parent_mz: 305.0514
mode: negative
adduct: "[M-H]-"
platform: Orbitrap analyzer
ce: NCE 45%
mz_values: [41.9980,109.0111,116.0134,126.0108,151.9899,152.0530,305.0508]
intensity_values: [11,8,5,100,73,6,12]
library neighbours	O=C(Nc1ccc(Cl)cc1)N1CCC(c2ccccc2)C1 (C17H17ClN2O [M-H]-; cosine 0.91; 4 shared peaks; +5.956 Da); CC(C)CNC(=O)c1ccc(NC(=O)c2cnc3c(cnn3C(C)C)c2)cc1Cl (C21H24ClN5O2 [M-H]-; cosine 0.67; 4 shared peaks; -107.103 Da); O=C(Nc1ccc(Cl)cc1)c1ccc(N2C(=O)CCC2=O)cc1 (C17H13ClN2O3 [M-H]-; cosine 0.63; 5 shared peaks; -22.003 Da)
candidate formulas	C11H14O10 (-0.1 ppm), C15H15ClN2OS (-2.2 ppm), C8H14F4N4S2 (-3.0 ppm), C10H9F3N4O4 (+3.6 ppm), C12H10N4O6 (-4.4 ppm); 36 CHNOPSFCl formulas within 5 ppm
formula	C15H15ClN2OS
fragments	152.0530 C8H10NS-, 151.9899 C7H3ClNO-, 126.0108 C6H5ClN-, 109.0111 C6H5S-, 41.9980 CNO-
rdbe	9
smiles	O=C(Nc1cccc(Cl)c1)N1CCC(c2ccsc2)C1
name	N-(3-chlorophenyl)-3-(thiophen-3-yl)pyrrolidine-1-carboxamide
